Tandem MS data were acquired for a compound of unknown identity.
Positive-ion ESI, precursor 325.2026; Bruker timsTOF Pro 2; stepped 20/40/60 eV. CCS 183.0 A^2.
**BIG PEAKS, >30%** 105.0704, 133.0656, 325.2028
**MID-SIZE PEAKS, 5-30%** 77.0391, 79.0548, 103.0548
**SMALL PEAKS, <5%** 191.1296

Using [M+H]+, the arithmetic 325.2026 - 1.0073 gives 324.1953 Da for M.
25 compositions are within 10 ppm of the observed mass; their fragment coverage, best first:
C19H24N4O +1.0 ppm, 100%
C16H25FN4O2 -2.6 ppm, 100%
C17H29N2O2P -4.1 ppm, 100%
C18H28O5 +5.1 ppm, 100%
C12H21FN10 +5.7 ppm, 100%
Peak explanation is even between C19H24N4O and C18H28O5. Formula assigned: C19H24N4O (+1.0 ppm, RDBE 10).
The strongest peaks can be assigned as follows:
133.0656 C9H9O+, loss of C10H16N4
105.0704 C8H9+, loss of C11H16N4O
103.0548 C8H7+, loss of C11H18N4O
77.0391 C6H5+, loss of C13H20N4O; phenyl
Formula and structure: C19H24N4O; Cc1cc(C)cc(C(=O)N2CCC(c3n[nH]c(C4CC4)n3)CC2)c1
Positional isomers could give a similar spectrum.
